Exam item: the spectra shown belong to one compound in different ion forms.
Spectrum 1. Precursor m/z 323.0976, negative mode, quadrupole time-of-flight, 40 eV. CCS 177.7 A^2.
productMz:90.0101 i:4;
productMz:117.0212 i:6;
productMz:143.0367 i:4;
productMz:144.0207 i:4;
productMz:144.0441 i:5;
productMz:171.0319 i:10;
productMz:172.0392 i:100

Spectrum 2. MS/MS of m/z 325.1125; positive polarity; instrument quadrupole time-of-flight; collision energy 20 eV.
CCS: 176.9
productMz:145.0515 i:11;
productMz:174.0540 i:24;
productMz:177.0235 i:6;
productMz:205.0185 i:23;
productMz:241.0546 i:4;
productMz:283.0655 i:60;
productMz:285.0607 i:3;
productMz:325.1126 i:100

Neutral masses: 324.1049 from 323.0976 as [M-H]-, 324.1052 from 325.1125 as [M+H]+.
1. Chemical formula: C17H16N4OS
2. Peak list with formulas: from the [M+H]+ precursor, 283.0655 C14H11N4OS+, 205.0185 C8H5N4OS+, 177.0235 C7H5N4S+, 174.0540 C8H6N4O+, 145.0515 C7H5N4+
3. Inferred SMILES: CC(C)c1ccc(SCc2cc(O)n3ncc(C#N)c3n2)cc1
